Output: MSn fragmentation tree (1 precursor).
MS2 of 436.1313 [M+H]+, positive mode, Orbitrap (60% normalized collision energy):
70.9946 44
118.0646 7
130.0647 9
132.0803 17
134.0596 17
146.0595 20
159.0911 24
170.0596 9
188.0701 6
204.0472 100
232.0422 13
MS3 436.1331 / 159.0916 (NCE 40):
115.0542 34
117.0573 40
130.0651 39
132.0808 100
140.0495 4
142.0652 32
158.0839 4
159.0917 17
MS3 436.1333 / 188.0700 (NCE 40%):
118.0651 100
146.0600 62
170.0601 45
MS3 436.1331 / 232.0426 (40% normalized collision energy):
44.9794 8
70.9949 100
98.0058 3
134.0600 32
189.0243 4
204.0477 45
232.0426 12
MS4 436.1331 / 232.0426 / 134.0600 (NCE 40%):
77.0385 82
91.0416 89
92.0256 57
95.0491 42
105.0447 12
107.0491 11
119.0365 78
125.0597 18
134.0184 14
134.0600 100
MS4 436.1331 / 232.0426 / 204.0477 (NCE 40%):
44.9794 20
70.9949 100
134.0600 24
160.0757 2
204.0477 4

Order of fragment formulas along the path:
C23H22N3O4S+, minus C13H11NO4S gives C10H11N2+
C23H22N3O4S+, minus C11H12N2O2 gives C12H10NO2S+, minus CO gives C11H10NOS+
formula: C23H21N3O4S
smiles: COc1cccc(-c2nc(CC(=O)NC(Cc3c[nH]c4ccccc34)C(=O)O)cs2)c1
